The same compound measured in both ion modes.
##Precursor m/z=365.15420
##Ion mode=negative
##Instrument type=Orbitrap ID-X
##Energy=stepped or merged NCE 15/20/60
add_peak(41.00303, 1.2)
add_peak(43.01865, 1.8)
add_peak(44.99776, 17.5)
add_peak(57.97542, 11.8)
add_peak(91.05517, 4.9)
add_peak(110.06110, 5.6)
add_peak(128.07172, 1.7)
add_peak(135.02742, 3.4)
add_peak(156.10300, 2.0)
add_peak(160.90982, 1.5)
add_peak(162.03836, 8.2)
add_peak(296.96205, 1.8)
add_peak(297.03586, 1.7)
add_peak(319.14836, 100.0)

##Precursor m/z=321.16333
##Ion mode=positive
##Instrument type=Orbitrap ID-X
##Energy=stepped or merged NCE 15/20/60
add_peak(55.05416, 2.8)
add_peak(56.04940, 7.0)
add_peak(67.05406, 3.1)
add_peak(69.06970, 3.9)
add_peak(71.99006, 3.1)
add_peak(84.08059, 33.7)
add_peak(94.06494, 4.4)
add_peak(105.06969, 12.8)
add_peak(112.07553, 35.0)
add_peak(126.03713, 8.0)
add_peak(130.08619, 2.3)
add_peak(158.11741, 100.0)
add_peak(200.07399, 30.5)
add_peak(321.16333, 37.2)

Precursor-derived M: 320.1560 from 365.15420 as [M+HCOO]-; 320.1561 from 321.16333 as [M+H]+.
1. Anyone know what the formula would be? C17H24N2O2S
2. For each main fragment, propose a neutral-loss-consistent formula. from the [M+H]+ precursor, 200.07399 C9H14NO2S+; 158.11741 C8H16NO2+; 112.07553 C6H10NO+; 105.06969 C8H9+; 84.08059 C5H10N+
3. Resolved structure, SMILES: CCOC(=O)C1CCN(C(=S)NCCc2ccccc2)CC1
4. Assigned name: ethyl 1-[(2-phenylethyl)carbamothioyl]piperidine-4-carboxylate
